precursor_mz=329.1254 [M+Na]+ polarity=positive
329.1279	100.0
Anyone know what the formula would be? C19H18N2O2
Instrument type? Orbitrap ID-X
Which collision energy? merged NCE 20/30/60
